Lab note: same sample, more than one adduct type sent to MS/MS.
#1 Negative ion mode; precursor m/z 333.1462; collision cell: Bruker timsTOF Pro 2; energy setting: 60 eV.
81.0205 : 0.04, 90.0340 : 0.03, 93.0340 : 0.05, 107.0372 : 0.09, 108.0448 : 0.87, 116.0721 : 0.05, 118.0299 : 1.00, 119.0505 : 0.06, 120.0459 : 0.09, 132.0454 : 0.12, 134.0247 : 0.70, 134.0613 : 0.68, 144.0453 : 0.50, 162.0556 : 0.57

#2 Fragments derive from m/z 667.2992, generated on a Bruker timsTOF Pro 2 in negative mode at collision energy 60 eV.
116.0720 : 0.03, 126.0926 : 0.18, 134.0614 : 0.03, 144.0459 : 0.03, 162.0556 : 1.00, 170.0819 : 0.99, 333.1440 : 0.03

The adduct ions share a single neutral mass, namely 334.1535 from 333.1462 as [M-H]-; 334.1532 from 667.2992 as [2M-H]-.
Q: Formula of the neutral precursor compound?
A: C17H22N2O5
Q: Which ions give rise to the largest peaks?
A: from the [M-H]- precursor, 162.0556 C9H8NO2-, 134.0613 C8H8NO-, 134.0247 C7H4NO2-, 118.0299 C7H4NO-, 108.0448 C6H6NO-
Q: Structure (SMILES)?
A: CC1Oc2ccccc2N(CCC(=O)NC(C(=O)O)C(C)C)C1=O
Q: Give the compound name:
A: 3-methyl-2-[3-(2-methyl-3-oxo-3,4-dihydro-2H-1,4-benzoxazin-4-yl)propanamido]butanoic acid
